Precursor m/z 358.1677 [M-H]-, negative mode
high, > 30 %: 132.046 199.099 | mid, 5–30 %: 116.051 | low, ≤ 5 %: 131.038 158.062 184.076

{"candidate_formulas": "C21H21N5O (+1.0 ppm), C17H29NO5S (-4.6 ppm), C10H23F2N7O5 (+5.9 ppm), C16H27FN3O3P (-6.8 ppm), C18H25N5OS (-8.4 ppm); 52 CHNOPSFCl formulas within 10 ppm", "formula": "C21H21N5O", "precursor_ion": "C21H20N5O-", "smiles": "CCc1cc(NCCN2C(=O)Cc3ccccc32)nc(-c2ccncc2)n1", "instrument": "Bruker timsTOF Pro 2", "collision_energy": "40 eV", "ccs": "197.5"}
